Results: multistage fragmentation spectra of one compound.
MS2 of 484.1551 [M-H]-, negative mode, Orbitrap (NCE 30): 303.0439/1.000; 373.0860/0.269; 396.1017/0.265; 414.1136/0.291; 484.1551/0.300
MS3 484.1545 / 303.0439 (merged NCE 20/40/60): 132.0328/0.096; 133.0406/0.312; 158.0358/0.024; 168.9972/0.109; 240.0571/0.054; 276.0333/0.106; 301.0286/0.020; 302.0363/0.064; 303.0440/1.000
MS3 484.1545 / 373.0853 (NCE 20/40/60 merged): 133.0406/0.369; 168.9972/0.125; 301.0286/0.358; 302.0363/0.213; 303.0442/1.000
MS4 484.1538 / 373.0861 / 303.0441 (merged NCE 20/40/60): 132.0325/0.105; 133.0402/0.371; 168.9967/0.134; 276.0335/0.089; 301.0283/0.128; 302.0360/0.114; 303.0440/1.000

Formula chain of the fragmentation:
C24H24ClFN5O3-, minus C3H10FNO2 gives C21H14ClN4O-
FORMULA	C24H25ClFN5O3
SMILES	CN(C)CC=CC(=O)Nc1cc2c(Nc3ccc(F)c(Cl)c3)ncnc2cc1OC1CCOC1
NAME	Afatinib
